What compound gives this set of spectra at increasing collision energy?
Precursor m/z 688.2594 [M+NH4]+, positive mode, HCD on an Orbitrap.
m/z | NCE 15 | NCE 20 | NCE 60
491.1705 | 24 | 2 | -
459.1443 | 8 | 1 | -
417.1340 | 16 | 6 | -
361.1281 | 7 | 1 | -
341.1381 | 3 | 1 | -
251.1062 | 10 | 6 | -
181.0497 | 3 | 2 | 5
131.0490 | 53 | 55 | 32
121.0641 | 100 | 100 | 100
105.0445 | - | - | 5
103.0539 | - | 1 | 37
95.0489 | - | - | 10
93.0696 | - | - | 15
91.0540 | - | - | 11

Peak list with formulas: 491.1705 C28H27O8+, 417.1340 C25H21O6+, 251.1062 C17H15O2+, 131.0490 C9H7O+, 121.0641 C8H9O+, 103.0539 C8H7+, 95.0489 C6H7O+, 93.0696 C7H9+
What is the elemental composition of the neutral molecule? C34H38O14
Proposed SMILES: COC(=O)C1=COC(OC2OC(CO)C(O)C(O)C2O)C(=CCOC(=O)C=Cc2ccccc2)C1CC(=O)OCCc1ccc(O)cc1
